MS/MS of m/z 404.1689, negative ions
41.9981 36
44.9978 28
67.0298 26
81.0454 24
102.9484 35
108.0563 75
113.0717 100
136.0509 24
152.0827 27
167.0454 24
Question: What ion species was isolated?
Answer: [M-H]-
Question: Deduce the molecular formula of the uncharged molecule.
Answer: C17H23N7O5
Question: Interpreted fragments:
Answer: 113.0717 C5H9N2O-, 108.0563 C5H6N3-, 41.9981 CNO-
Question: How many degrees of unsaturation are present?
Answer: 10
Question: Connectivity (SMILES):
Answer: CN1C(=O)CC(C(=O)NC(Cc2cnc[nH]2)C(=O)N2CCCC2C(N)=O)NC1=O
Question: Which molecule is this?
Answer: Taltirelin
Question: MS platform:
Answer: Orbitrap ID-X
Question: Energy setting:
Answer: 60% (normalized)
